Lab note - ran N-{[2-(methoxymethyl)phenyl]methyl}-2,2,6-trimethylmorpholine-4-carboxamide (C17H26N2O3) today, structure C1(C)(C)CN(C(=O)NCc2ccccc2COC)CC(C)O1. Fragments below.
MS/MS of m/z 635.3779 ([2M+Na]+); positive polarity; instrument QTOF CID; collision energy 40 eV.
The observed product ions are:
130.086[22][C6H12NO2+] 173.092[3] 275.176[11][C16H23N2O2+] 329.185[100][C17H26N2NaO3+]
Collision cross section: 241.2
